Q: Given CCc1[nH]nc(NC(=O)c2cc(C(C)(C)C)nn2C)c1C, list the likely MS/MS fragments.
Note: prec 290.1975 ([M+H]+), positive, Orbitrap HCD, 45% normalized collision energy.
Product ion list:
big peaks: 165.102 [C9H13N2O+],83.060 [C4H7N2+],216.125 [C11H14N5+],152.082 [C7H10N3O+],139.123 [C8H15N2+],57.070 [C4H9+],272.188 [C15H22N5+]
mid-size peaks: 124.051 [C5H6N3O+]
